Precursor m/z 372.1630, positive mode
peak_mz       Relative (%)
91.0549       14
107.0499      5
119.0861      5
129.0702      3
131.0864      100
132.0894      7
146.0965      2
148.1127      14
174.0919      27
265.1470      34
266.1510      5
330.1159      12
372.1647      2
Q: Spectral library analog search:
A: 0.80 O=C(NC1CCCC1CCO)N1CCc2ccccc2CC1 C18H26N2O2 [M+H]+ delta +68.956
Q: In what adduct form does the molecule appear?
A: [M+H]+
Q: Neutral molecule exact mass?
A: 371.1555
Q: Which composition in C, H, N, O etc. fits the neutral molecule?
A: C21H25NO3S
Q: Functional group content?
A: amide, sulfone, benzene ring
Q: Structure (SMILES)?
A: CC1Cc2ccccc2CN1C(=O)Cc1ccc(S(=O)(=O)C(C)C)cc1
Q: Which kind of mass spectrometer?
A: Bruker timsTOF Pro 2
Q: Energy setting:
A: 40 eV
Q: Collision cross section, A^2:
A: 198.2
